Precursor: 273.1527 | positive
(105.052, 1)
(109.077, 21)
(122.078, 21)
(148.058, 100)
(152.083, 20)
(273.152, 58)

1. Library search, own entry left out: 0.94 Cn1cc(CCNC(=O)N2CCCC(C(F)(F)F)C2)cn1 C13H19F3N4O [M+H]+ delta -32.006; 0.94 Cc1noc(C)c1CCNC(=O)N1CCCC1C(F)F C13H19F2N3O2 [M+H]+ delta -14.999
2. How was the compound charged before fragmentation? [M+H]+
3. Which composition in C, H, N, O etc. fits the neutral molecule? C12H18F2N4O
4. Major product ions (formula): 152.083 C7H10N3O+; 148.058 C6H8F2NO+; 122.078 C5H10F2N+
5. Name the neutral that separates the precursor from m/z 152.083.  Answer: C5H9F2N
6. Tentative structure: Cn1cc(CCNC(=O)N2CCCC2C(F)F)cn1
7. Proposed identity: (2S)-2-(difluoromethyl)-N-[2-(1-methyl-1H-pyrazol-4-yl)ethyl]pyrrolidine-1-carboxamide
8. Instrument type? Bruker timsTOF Pro 2
9. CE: 20 eV
10. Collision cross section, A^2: 155.4
